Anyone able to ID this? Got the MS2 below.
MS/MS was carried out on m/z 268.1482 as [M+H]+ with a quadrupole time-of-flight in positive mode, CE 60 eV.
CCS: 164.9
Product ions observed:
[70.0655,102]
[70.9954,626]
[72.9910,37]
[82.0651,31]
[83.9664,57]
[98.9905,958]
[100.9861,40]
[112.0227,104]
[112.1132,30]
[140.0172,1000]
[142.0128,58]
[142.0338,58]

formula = C13H21N3OS
smiles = Cc1nc(C(=O)N2CC(C)C(C)(CN)C2)c(C)s1
